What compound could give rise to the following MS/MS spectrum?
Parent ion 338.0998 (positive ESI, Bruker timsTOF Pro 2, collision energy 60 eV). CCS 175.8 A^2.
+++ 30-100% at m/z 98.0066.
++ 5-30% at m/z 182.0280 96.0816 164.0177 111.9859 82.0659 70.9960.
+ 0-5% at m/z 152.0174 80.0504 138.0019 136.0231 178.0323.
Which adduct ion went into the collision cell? [M+H]+
Formula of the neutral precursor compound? C15H19N3O2S2
Canonical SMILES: CCOC(=O)c1csc(C2CCN(Cc3cncs3)CC2)n1
